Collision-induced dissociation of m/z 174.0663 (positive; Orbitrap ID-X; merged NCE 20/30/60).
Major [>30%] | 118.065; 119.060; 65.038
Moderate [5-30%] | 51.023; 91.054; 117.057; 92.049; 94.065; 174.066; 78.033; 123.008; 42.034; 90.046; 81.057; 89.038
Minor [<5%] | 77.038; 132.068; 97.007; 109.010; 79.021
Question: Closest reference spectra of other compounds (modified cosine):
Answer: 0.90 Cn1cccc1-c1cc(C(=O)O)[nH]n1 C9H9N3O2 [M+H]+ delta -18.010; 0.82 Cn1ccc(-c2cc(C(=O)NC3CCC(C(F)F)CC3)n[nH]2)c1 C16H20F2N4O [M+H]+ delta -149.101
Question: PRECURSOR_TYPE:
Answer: [M+H-H2O]+
Question: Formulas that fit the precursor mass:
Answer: C9H9N3O2 (+0.6 ppm)
Question: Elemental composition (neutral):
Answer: C9H9N3O2
Question: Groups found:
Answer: carboxylic acid; pyrazole
Question: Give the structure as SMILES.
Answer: n1[nH]c(C(=O)O)cc1-c1ccn(C)c1
